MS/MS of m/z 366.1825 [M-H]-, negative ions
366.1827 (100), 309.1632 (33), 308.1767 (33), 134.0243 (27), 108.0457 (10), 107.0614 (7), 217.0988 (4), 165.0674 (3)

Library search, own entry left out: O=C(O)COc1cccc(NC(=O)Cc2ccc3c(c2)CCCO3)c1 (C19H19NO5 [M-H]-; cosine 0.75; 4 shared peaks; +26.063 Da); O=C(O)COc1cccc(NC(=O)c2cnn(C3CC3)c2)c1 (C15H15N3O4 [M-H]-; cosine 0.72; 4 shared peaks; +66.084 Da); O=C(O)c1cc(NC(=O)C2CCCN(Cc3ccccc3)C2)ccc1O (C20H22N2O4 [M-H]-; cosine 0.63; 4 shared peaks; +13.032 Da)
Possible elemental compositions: C21H25N3O3 (+0.5 ppm), C15H26N7O2P (+3.3 ppm), C18H29N3O3S (-8.7 ppm); 46 CHNOPSFCl formulas within 10 ppm
Molecular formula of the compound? C21H25N3O3
Predicted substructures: amide, tertiary amine, benzene ring, piperidine
Connectivity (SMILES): NC(=O)COc1cccc(NC(=O)C2CCN(Cc3ccccc3)CC2)c1
Instrument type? Bruker timsTOF Pro 2
Energy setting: stepped 20/40/60 eV
Collision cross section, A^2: 201.5
